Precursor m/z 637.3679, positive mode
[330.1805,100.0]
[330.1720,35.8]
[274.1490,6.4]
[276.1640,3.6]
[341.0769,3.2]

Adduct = [2M+Na]+
Formula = C16H25N3O3
Instrument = Bruker timsTOF Pro 2
Collision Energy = 60 eV
Ccs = 247.5
